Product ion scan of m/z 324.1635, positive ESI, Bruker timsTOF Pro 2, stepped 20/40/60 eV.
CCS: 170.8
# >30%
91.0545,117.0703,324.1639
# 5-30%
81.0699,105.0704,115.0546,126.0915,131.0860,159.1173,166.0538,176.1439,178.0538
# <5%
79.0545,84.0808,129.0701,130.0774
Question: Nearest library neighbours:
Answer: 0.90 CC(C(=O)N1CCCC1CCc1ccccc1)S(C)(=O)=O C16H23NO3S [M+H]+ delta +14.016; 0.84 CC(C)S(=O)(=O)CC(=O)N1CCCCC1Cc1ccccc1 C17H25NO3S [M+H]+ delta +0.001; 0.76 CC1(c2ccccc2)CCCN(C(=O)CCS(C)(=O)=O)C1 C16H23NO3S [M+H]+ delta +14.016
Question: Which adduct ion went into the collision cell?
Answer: [M+H]+
Question: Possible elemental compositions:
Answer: C7H21ClF3N9 (+0.5 ppm), C15H19F2N5O (+1.4 ppm), C17H25NO3S (+2.2 ppm), C12H26ClN5OS (+4.8 ppm), C10H19F6N5 (+5.4 ppm); 27 CHNOPSFCl formulas within 10 ppm
Question: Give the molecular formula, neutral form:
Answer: C17H25NO3S
Question: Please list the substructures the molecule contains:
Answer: amide, sulfone, benzene ring, piperidine
Question: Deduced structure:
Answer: CCCS(=O)(=O)CC(=O)N1CCCCC1Cc1ccccc1
